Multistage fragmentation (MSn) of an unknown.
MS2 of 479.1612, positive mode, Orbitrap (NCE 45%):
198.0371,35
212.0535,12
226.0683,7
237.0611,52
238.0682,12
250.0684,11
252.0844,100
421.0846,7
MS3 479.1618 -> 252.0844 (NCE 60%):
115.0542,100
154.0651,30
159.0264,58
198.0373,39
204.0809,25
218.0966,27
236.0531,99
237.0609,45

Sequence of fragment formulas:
C30H27N2S2+ -(C14H13NS)-> C16H14NS+
Question: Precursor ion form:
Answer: [M]+
Question: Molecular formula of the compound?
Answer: C30H27N2S2+
Question: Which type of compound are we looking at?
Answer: Naphthothiazoles
Question: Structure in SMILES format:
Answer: C(C)N1C(=CC(C)=Cc2sc3ccc4ccccc4c3[n+]2CC)Sc2ccc3ccccc3c21
